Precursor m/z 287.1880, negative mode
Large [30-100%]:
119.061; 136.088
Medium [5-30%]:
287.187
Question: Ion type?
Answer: [M-H]-
Question: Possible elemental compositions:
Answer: C16H24N4O (+0.9 ppm), C16H32S2 (+2.5 ppm), C9H21FN10 (+6.3 ppm); 8 CHNOPSFCl formulas within 10 ppm
Question: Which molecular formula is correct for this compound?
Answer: C16H24N4O
Question: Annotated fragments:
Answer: 136.088 C7H10N3-, 119.061 C7H7N2-
Question: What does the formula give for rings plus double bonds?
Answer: 7
Question: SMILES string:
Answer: O=C(NC1CCCc2cn[nH]c21)NC1CC12CCCCC2
Question: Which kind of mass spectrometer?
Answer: Bruker timsTOF Pro 2
Question: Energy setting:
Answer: stepped 20/40/60 eV
Question: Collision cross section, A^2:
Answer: 173.5
